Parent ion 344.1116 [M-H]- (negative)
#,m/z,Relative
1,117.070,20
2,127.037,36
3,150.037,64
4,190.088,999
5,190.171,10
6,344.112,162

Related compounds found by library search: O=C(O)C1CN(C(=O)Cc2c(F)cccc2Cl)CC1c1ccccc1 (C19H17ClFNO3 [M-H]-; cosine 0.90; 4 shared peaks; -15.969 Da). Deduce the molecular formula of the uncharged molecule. C19H17F2NO3. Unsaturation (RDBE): 11. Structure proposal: O=C(O)C1CN(C(=O)Cc2c(F)cccc2F)CC1c1ccccc1. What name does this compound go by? rac-(3R,4R)-1-[2-(2,6-difluorophenyl)acetyl]-4-phenylpyrrolidine-3-carboxylic acid. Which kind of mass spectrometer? Bruker timsTOF Pro 2. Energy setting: 20 eV. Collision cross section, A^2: 187.0.
